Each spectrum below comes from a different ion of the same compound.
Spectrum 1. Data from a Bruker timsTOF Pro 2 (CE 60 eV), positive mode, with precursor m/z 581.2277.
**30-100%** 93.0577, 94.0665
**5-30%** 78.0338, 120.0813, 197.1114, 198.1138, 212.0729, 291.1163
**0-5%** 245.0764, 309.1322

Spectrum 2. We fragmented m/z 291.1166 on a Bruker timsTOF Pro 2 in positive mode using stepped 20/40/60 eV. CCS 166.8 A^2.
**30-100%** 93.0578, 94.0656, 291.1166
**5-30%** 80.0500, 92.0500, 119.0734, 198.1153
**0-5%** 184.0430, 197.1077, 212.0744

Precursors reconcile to 290.1102 from 581.2277 as [2M+H]+, 290.1093 from 291.1166 as [M+H]+.
Question: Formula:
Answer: C15H18N2O2S
Question: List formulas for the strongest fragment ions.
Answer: from the [2M+H]+ precursor, 291.1163 C15H19N2O2S+; 212.0729 C10H14NO2S+; 120.0813 C8H10N+; 94.0665 C6H8N+; 93.0577 C6H7N+
Question: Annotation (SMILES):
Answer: CCS(=O)(=O)c1ccc(N(C)Cc2cccnc2)cc1
